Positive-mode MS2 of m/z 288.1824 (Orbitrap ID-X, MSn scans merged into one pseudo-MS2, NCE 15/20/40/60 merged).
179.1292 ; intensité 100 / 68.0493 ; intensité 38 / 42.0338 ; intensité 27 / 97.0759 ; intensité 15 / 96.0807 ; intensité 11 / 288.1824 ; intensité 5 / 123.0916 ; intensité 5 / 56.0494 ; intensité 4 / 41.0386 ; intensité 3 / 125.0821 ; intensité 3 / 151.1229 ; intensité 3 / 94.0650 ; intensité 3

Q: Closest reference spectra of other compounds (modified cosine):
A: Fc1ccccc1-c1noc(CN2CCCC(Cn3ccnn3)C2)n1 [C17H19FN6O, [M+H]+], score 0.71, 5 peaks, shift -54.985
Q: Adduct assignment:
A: [M+H]+
Q: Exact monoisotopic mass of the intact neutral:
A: 287.1746
Q: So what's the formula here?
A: C15H21N5O
Q: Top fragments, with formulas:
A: 179.1292 C9H15N4+, 125.0821 C5H9N4+, 96.0807 C6H10N+, 68.0493 C4H6N+, 56.0494 C3H6N+, 42.0338 C2H4N+, 41.0386 C3H5+
Q: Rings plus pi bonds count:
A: 8
Q: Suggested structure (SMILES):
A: C(c1cn(C)nn1)N1CCC(Oc2ncccc2C)CC1
